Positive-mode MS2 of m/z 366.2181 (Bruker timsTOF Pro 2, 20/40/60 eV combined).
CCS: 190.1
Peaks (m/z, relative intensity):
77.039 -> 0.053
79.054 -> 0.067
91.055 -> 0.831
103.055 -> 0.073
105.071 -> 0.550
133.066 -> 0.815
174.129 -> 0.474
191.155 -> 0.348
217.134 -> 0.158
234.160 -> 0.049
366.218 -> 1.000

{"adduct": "[M+H]+", "formula": "C22H27N3O2", "smiles": "O=C(NC1CCN(Cc2ccccc2)CC1)NC1CCOc2ccccc21"}
